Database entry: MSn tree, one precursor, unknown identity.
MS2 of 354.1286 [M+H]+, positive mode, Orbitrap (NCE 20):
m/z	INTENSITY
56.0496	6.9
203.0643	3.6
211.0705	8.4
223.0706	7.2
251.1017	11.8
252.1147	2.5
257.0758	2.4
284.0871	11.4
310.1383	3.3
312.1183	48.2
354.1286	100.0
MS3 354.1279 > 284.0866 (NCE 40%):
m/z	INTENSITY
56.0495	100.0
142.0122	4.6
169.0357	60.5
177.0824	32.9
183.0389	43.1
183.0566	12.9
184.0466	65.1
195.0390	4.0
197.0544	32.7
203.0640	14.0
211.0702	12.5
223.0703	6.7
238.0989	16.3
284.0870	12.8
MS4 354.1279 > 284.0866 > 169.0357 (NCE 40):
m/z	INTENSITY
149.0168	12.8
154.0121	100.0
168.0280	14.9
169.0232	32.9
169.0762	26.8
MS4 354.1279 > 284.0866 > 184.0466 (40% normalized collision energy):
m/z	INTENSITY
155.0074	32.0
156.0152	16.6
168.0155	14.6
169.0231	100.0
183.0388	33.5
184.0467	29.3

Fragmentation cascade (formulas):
C16H21FN3O3S+ -(C4H6O)-> C12H15FN3O2S+ -(C4H7N2O2)-> C8H8FNS+
C16H21FN3O3S+ -(C4H6O)-> C12H15FN3O2S+ -(C4H6NO2)-> C8H9FN2S+
Candidate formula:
C16H20FN3O3S
Identified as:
Sutezolid
Give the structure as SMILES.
C1CN(c2ccc(N3CC(CNC(C)=O)OC3=O)cc2F)CCS1
